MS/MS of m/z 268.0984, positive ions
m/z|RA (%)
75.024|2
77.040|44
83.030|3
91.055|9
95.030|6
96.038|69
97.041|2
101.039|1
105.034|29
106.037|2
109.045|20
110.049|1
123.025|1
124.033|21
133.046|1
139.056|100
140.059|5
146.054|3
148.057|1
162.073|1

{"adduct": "[M+H]+", "neutral_mass": "267.0907", "formula": "C13H14FNO4", "fragments": "139.056 C8H8FO+, 105.034 C7H5O+, 96.038 C6H5F+", "groups": "carboxylic acid, amide, methoxy, benzene ring, aryl fluoride", "smiles": "c1c(CC(=O)NC2(C(=O)O)CC2)ccc(OC)c1F", "instrument": "Bruker timsTOF Pro 2", "collision_energy": "60 eV", "ccs": "157.4"}
